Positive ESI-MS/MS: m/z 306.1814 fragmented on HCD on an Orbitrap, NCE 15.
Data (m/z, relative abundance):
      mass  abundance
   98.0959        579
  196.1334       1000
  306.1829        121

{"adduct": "[M+H]+", "formula": "C16H23N3O3", "precursor_ion": "C16H24N3O3+", "fragments": "196.1334 C11H18NO2+, 98.0959 C6H12N+", "smiles": "Cc1ccc(OCC2CCN(C(=O)C3CCOC3)CC2)nn1"}
